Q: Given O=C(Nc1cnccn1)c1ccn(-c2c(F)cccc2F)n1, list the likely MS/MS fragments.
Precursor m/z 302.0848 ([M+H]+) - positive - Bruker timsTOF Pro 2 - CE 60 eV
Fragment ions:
+++ > 30 % at m/z 113.020	122.036	139.024	152.031	179.042	207.037.
++ 5–30 % at m/z 95.024	97.040	101.021	107.030	114.028	120.025	125.020	127.036	132.025	134.040	141.027	154.047	159.036	178.034.
Ion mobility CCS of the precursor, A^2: 172.3
